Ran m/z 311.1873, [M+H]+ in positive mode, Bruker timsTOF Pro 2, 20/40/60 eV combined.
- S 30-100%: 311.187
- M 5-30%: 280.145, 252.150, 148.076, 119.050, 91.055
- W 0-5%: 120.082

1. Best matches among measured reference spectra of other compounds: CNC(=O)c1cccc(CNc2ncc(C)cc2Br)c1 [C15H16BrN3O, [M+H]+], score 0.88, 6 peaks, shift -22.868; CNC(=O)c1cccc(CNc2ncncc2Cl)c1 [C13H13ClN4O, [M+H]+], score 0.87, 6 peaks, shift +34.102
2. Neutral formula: C18H22N4O
3. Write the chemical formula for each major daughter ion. 280.145 C17H18N3O+; 252.150 C16H18N3+; 148.076 C9H10NO+; 119.050 C8H7O+; 91.055 C7H7+
4. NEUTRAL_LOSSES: CH5N (methylamine) to 280.145
5. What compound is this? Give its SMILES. O=C(NC)c1cccc(CNc2ncnc3c2CCCCC3)c1
6. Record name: 3-[({5H,6H,7H,8H,9H-cyclohepta[d]pyrimidin-4-yl}amino)methyl]-N-methylbenzamide
